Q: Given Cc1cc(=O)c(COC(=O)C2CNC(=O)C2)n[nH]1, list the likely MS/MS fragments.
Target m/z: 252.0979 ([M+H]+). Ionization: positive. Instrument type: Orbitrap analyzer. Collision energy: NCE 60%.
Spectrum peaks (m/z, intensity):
41.038[10] = C3H5+ / 42.010[21] = C2H2O+ / 42.034[66] = C2H4N+ / 43.018[3] = C2H3O+ / 54.034[19] = C3H4N+ / 55.018[7] = C3H3O+ / 55.041[12] = C3H5N+ / 56.049[17] = C3H6N+ / 68.013[24] = C3H2NO+ / 68.049[19] = C4H6N+ / 81.044[3] = C4H5N2+ / 83.036[76] = C4H5NO+ / 84.044[38] = C4H6NO+ / 95.060[100] = C5H7N2+ / 101.047[4] = C4H7NO2+ / 123.055[44] = C6H7N2O+ / 130.049[13] = C5H8NO3+ / 141.065[11] = C6H9N2O2+
